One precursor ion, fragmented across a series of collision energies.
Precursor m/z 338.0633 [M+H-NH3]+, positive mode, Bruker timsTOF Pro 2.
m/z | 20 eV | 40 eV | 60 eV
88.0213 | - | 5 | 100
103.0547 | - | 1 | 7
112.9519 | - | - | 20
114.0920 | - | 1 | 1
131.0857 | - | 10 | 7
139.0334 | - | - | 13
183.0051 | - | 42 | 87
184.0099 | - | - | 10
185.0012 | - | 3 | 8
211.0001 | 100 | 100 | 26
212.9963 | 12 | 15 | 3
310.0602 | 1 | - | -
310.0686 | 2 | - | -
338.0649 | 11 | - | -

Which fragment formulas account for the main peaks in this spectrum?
211.0001 C8H7N2OS2+, 183.0051 C7H7N2S2+
Suggest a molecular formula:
C14H18N4O3S2
Which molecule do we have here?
N-(4-carbamoyloxan-4-yl)-2-(dimethylamino)thieno[2,3-d][1,3]thiazole-5-carboxamide
Enter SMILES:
CN(C)c1nc2sc(C(=O)NC3(C(N)=O)CCOCC3)cc2s1
